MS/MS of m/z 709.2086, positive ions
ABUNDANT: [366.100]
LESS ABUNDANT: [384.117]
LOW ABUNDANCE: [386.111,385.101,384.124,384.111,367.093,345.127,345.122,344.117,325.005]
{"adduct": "[2M+Na]+", "formula": "C16H17N5O2S", "instrument": "Bruker timsTOF Pro 2", "collision_energy": "20 eV", "ccs": "246.3"}
